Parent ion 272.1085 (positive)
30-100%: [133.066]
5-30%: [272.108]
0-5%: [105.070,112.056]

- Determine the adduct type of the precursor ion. [M+H]+
- Formula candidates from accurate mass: C16H14FNO2 (+1.4 ppm), C8H18FN3O4S (+3.8 ppm), C11H17N3O3S (+8.0 ppm); 24 CHNOPSFCl formulas within 10 ppm
- Identify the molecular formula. C16H14FNO2
- Formula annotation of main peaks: 112.056 C6H7FN+; 105.070 C8H9+
- RDB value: 10
- Substructure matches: amide, benzene ring, aryl fluoride
- Proposed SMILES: O=C(Nc1ccc(F)cc1)C1CCOc2ccccc21
- Instrument: Bruker timsTOF Pro 2
- Energy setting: 20 eV
- CCS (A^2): 160.7
